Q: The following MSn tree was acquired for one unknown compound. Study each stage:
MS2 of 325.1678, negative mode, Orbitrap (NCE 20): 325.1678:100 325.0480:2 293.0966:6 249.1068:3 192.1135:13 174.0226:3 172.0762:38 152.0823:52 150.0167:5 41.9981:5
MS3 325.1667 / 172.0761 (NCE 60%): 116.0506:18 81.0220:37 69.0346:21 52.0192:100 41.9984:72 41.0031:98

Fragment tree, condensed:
C18H21N4O2-, minus C7H11N3O gives C11H10NO-
adduct: [M-H]-
formula: C18H22N4O2
smiles: CCc1nn(C)cc1C(=O)NC1CCC(=O)NC1c1ccccc1
